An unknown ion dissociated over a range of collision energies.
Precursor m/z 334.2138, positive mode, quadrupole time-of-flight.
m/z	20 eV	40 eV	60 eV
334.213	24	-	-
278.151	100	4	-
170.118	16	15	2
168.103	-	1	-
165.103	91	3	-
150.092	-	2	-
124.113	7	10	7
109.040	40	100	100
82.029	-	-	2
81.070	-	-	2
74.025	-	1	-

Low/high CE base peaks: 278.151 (C14H20N3O3+) / 109.040 (C5H5N2O+).
adduct: [M+H]+
fragments: 278.151 C14H20N3O3+, 170.118 C9H16NO2+, 165.103 C9H13N2O+, 109.040 C5H5N2O+
formula: C18H27N3O3
name: 1-(1-tert-butyl-5-methyl-1H-pyrazole-4-carbonyl)-octahydro-1H-indole-2-carboxylic acid
smiles: Cc1c(C(=O)N2C(C(=O)O)CC3CCCCC32)cnn1C(C)(C)C
